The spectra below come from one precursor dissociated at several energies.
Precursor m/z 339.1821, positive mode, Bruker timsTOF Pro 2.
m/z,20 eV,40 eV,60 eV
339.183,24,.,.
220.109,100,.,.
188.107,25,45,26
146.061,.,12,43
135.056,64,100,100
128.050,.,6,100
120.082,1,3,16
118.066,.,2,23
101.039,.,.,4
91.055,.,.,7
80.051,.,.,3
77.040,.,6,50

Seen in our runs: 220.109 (C11H14N3O2+) tops the low-energy scan, 135.056 (C7H7N2O+) tops the high-energy scan.
Ion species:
[M+H]+
Peak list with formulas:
220.109 C11H14N3O2+; 188.107 C12H14NO+; 146.061 C9H8NO+; 135.056 C7H7N2O+; 128.050 C9H6N+; 120.082 C8H10N+; 118.066 C8H8N+; 77.040 C6H5+
Q: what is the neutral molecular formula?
C19H22N4O2
Give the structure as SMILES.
N1(C(=O)CCCNC(=O)c2cc(C3CC3)[nH]n2)CCc2ccccc21
